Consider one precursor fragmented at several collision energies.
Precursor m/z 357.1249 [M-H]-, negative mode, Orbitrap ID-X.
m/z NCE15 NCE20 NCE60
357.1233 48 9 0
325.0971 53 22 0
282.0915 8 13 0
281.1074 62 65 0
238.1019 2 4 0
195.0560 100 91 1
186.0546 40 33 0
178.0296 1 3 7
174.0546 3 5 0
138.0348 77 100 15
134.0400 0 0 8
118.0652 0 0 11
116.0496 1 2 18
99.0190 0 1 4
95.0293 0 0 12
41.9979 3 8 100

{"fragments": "325.0971 C18H14FN2O3-; 282.0915 C17H13FNO2-; 281.1074 C17H14FN2O-; 186.0546 C11H8NO2-; 118.0652 C8H8N-; 116.0496 C8H6N-; 95.0293 C6H4F-; 41.9979 CNO-", "formula": "C19H19FN2O4", "smiles": "N(CC(=O)NC(Cc1ccccc1)C(=O)OC)C(=O)c1ccc(F)cc1"}
